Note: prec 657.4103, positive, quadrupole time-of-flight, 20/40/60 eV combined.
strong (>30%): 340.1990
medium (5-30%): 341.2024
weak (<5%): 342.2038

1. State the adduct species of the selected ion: [2M+Na]+
2. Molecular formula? C18H27N3O2
3. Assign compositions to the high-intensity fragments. 340.1990 C18H27N3NaO2+
